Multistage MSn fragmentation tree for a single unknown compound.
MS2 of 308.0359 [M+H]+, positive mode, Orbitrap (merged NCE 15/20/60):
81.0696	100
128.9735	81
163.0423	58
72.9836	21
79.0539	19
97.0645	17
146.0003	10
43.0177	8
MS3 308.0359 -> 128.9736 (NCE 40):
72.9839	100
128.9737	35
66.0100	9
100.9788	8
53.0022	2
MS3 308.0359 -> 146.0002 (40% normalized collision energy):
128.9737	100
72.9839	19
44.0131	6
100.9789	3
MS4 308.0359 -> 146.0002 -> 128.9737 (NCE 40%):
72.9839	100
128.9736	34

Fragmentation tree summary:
C11H15ClNO5S+ -(C6H13NO3S)-> C5H2ClO2+
C11H15ClNO5S+ -(C6H10O3S)-> C5H5ClNO2+ -(H3N)-> C5H2ClO2+
Question: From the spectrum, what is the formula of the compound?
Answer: C11H14ClNO5S
Question: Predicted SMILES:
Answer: O1CCCCC1CS(=O)(=O)NC(=O)c1ccc(Cl)o1
